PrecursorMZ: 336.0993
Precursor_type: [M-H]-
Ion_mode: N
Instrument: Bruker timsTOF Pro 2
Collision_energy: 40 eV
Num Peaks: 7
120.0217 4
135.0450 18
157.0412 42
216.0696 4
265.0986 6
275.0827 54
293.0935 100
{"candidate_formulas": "C18H15N3O4 (+1.0 ppm), C11H15N9O2S (-1.1 ppm), C10H19F4N3O3S (-5.2 ppm), C9H22Cl2FN5O3 (-5.3 ppm), C15H25Cl2NOS (+9.5 ppm); 70 CHNOPSFCl formulas within 10 ppm", "formula": "C18H15N3O4", "fragments": "157.0412 C9H5N2O-; 135.0450 C8H7O2-", "rdbe": "13", "smiles": "COC(=O)c1ccc(C(=O)Nc2ccc(-c3nnco3)cc2C)cc1"}
